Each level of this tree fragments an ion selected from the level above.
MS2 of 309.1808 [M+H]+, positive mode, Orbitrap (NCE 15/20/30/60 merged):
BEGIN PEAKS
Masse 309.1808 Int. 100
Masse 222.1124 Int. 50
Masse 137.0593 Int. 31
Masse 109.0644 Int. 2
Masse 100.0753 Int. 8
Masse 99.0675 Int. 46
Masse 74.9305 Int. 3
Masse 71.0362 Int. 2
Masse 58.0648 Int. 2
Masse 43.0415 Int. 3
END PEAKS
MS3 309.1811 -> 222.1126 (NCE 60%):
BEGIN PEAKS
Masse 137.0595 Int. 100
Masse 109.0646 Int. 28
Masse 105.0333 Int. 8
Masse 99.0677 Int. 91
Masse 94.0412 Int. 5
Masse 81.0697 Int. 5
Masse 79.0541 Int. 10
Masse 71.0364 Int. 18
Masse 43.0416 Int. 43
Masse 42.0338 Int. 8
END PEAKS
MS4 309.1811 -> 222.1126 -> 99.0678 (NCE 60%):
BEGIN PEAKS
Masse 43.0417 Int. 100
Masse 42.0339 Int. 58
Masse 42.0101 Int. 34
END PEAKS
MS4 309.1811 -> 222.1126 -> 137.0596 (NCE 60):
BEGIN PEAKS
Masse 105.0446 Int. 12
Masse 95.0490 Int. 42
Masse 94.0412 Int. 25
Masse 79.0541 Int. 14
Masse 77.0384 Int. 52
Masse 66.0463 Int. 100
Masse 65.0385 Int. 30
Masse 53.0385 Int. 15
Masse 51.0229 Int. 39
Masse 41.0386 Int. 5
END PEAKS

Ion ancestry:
C16H25N2O4+ -(C4H9NO)-> C12H16NO3+ -(C7H7O2)-> C5H9NO+
C16H25N2O4+ -(C4H9NO)-> C12H16NO3+ -(C4H7NO)-> C8H9O2+
Formula	C16H24N2O4
Smiles	COc1ccc(OCC(=O)NCCCN2CCOCC2)cc1
